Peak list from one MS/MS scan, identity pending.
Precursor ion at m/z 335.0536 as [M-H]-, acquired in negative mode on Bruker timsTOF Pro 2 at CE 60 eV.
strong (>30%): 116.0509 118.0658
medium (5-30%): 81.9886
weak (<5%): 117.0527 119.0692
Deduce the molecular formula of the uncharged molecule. C15H16N2O3S2. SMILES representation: CC(=O)NCc1ccc(S(=O)(=O)N2CCc3ccccc32)s1.
